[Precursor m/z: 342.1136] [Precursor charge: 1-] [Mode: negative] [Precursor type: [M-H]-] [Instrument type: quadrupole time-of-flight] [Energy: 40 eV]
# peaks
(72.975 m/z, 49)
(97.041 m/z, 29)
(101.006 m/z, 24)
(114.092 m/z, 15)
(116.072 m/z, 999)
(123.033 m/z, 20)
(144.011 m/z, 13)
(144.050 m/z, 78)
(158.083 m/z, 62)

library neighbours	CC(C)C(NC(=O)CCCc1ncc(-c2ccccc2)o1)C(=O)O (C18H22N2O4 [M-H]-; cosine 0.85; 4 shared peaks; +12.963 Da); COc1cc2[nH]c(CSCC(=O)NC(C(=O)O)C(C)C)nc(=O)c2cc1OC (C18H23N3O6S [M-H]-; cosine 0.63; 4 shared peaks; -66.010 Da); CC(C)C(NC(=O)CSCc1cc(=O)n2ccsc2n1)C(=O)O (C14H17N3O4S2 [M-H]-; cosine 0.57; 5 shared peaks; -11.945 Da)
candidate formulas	C14H21N3O5S (+2.0 ppm), C13H23ClFNO6 (+3.2 ppm), C12H23FNO7P (+3.7 ppm), C18H21N3S2 (+9.3 ppm); 68 CHNOPSFCl formulas within 10 ppm
formula	C14H21N3O5S
rdbe	6
smiles	Cc1cc(NC(=O)C(C)SCC(=O)NC(C(=O)O)C(C)C)no1
name	(2S)-3-methyl-2-[2-({1-[(5-methyl-1,2-oxazol-3-yl)carbamoyl]ethyl}sulfanyl)acetamido]butanoic acid
